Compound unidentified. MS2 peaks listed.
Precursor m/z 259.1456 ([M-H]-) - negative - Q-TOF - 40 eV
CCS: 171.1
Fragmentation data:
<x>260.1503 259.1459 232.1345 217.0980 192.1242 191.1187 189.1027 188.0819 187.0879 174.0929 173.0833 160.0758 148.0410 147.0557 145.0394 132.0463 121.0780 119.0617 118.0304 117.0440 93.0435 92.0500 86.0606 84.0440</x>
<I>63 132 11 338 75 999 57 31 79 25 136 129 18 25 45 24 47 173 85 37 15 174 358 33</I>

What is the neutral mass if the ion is [M-H]-? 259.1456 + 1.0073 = 260.1529 Da.
Entry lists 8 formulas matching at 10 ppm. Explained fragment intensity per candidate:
C8H20N8S -1.1 ppm, 79%
C15H20N2O2 +1.5 ppm, 94%
C10H21ClN6 +4.8 ppm, 76%
C8H17FN8O +7.5 ppm, 90%
Looks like C15H20N2O2 is the answer: fragments fit, +1.5 ppm, RDBE 7.
Which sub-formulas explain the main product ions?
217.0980 C12H13N2O2-, loss of propene (C3H6)
191.1187 C11H15N2O-, loss of C4H4O
187.0879 C11H11N2O-, loss of C4H8O
173.0833 C11H11NO-, loss of C4H8NO
160.0758 C10H10NO-, loss of C5H9NO
119.0617 C7H7N2-, loss of C8H12O2
118.0304 C7H4NO-, loss of C8H15NO
92.0500 C6H6N-, loss of C9H13NO2
86.0606 C4H8NO-, loss of C11H11NO
Substructures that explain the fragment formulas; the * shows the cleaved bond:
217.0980 *C(=O)NCc1cccc(NC(=O)C2CC2)c1
191.1187 *Nc1cccc(CNC(=O)C(C)C)c1
187.0879 *NCc1cccc(NC(=O)C2CC2)c1
173.0833 *Cc1cccc(NC(=O)C2CC2)c1
Candidate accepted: c1cc(CNC(=O)C(C)C)cc(NC(=O)C2CC2)c1, C15H20N2O2.
